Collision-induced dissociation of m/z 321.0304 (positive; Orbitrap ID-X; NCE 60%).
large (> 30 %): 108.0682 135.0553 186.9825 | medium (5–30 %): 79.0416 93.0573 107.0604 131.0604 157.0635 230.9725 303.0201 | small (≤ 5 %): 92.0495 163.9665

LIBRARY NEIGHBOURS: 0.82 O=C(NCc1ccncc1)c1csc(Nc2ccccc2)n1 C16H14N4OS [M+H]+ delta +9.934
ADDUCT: [M+H]+
NEUTRAL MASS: 320.0232
FORMULA: C14H10Cl2N4O
FRAGMENTS: 186.9825 C7H5Cl2N2+, 135.0553 C7H7N2O+, 108.0682 C6H8N2+
SMILES: O=C(NCc1ccncc1)c1cn2cc(Cl)cc(Cl)c2n1
